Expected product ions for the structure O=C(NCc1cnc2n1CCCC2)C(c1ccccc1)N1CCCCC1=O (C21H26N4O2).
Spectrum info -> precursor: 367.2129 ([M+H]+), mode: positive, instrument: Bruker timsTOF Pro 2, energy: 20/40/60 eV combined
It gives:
91.0546,2; 107.0610,4; 123.0921,6; 135.0922,100
152.1186,4; 188.1075,11; 216.1023,3; 367.2137,45
CCS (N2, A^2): 186.2
